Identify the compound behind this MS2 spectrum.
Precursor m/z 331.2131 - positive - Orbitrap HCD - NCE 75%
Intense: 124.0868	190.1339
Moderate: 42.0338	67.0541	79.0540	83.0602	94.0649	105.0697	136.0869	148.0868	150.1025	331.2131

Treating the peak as [M+H]+ leaves a neutral of 331.2131 - 1.0073 = 330.2058 Da.
Got 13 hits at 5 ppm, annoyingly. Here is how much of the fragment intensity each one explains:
C18H26N4O2 +0.7 ppm, 100%
C11H26N10S -1.3 ppm, 100%
C15H27FN4O3 -2.7 ppm, 82%
C13H27ClN8 +3.3 ppm, 82%
Fragment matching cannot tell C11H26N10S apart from C18H26N4O2; the correct formula is C18H26N4O2 (+0.7 ppm, RDBE 8).
Going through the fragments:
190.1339 C11H16N3+, loss of C7H11NO2
150.1025 C8H12N3+, loss of C10H15NO2
148.0868 C8H10N3+, loss of C10H17NO2
124.0868 C6H10N3+, loss of C12H17NO2
105.0697 C8H9+, loss of C10H18N4O2
94.0649 C6H8N+, loss of C12H19N3O2
79.0540 C6H7+, loss of C12H20N4O2
67.0541 C5H7+, loss of C13H20N4O2
42.0338 C2H4N+, loss of C16H23N3O2
Structural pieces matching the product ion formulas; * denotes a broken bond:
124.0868 *N(*)c1cc(C)nc(C)n1
In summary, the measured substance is Cc1cc(N2C3CCC2CC2(C3)CN(C)C(=O)C(C)O2)nc(C)n1, of composition C18H26N4O2.
